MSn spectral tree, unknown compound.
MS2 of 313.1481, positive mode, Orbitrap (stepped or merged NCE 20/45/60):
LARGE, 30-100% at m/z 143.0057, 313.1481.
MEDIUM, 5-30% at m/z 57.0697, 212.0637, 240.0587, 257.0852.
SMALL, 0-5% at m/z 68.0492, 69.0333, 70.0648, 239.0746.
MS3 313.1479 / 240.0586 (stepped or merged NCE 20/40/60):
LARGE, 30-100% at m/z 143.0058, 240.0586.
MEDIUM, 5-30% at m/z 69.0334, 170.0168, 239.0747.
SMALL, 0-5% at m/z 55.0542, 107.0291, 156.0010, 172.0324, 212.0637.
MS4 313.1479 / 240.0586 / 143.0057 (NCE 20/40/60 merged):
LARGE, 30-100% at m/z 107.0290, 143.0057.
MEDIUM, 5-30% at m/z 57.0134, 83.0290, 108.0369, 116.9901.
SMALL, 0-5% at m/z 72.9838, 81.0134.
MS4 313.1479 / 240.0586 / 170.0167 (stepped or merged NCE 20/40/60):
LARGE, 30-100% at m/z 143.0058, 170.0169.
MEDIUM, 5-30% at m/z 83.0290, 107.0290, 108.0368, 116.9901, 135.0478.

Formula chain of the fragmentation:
C16H23ClFN2O+, minus C4H11N gives C12H12ClFNO+, minus C5H7NO gives C7H5ClF+
C16H23ClFN2O+, minus C4H11N gives C12H12ClFNO+, minus C4H6O gives C8H6ClFN+
ADDUCT: [M+H]+
FORMULA: C16H22ClFN2O
SMILES: CC(C)(C)NC(=O)C1CCN(Cc2c(F)cccc2Cl)C1
